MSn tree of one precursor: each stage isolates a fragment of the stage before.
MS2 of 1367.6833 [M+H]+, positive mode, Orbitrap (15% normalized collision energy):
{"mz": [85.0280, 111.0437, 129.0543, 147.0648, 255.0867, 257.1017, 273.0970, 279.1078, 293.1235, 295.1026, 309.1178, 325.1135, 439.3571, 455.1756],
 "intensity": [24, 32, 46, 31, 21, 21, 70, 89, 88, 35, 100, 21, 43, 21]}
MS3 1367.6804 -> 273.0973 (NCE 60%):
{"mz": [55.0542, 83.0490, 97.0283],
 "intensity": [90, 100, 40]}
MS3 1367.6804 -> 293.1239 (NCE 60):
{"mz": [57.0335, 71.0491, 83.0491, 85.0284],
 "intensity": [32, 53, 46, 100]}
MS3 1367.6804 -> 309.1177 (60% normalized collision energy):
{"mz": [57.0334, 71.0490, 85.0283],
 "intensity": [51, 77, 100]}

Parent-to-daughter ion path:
C65H107O30+ -(C53H90O23)-> C12H17O7+
C65H107O30+ -(C53H86O22)-> C12H21O8+
C65H107O30+ -(C53H86O21)-> C12H21O9+
- So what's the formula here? C65H106O30
- Where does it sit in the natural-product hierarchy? Terpenoids > Triterpenoids > Oleanane triterpenoids
- What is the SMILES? CC1OC(OC2C(CO)OC(OCC3OC(OC(=O)C45CCC(C)(C)CC4C4=CCC6C7(C)CCC(OC8OCC(OC9OC(CO)C(O)C(O)C9O)C(O)C8OC8OC(C)C(O)C(O)C8O)C(C)(C)C7CCC6(C)C4(C)CC5)C(O)C(O)C3O)C(O)C2O)C(O)C(O)C1O
- Best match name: Hederacolchiside E
- Most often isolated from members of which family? Araliaceae
